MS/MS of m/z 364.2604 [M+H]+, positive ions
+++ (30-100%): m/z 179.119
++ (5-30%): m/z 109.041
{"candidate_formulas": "C19H38ClNO3 (-2.5 ppm), C20H33N3O3 (+2.6 ppm), C14H34N7O2P (+5.4 ppm); 18 CHNOPSFCl formulas within 10 ppm", "formula": "C20H33N3O3", "fragments": "179.119 C10H15N2O+, 109.041 C5H5N2O+", "groups": "amide; alcohol; pyrazole", "smiles": "Cc1c(C(=O)NCC2CCC3(CCOCC3)C2O)cnn1CCC(C)C", "instrument": "Bruker timsTOF Pro 2", "collision_energy": "40 eV", "ccs": "199.6"}
